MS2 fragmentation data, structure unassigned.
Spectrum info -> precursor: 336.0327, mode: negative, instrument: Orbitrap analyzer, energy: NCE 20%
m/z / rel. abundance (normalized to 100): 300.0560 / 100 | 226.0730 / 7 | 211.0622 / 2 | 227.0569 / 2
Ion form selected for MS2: [M+Cl]-. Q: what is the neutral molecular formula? C13H11N5O2S. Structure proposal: NC(=O)CSc1nc2[nH]ncc2c(=O)n1-c1ccccc1.
